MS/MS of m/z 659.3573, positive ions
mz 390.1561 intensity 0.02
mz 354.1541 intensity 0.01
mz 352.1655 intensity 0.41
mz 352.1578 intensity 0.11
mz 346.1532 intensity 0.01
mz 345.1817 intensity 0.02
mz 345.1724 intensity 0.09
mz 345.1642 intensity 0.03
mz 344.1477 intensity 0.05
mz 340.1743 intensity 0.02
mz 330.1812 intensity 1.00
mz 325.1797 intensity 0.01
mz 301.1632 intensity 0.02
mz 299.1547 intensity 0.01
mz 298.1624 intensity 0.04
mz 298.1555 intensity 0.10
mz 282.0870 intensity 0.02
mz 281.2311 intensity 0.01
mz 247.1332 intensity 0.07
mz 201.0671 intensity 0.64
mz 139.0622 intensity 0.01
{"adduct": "[2M+H]+", "formula": "C18H23N3O3", "fragments": "330.1812 C18H24N3O3+, 298.1555 C17H20N3O2+, 201.0671 C11H9N2O2+", "smiles": "COC1CCCN(C(=O)c2ccccc2Oc2cnn(C)c2)CC1", "instrument": "Bruker timsTOF Pro 2", "collision_energy": "stepped 20/40/60 eV", "ccs": "245.9"}
